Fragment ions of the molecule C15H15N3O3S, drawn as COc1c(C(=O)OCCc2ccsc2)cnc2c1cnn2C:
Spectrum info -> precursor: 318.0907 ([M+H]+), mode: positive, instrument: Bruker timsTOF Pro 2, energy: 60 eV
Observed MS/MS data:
66.0339 <95>
67.0544 <97>
77.0385 <260>
79.0291 <105>
93.0448 <726>
97.0106 <103>
105.0448 <97>
108.0560 <97>
111.0266 <409>
120.0559 <644>
132.0561 <958>
148.0507 <475>
149.0588 <337>
164.0820 <91>
176.0458 <999>
208.0719 <102>
